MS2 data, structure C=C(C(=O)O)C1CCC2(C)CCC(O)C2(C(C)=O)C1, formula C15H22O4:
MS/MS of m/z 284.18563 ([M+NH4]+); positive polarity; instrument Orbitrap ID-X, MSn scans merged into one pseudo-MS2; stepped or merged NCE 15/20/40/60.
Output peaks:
+++ (over 30%): m/z 91.05416 117.06985 119.08550 191.10679 209.11745 231.13818 249.14865 267.15915
++ (5 to 30%): m/z 145.10119 147.08041 165.09117 173.09632
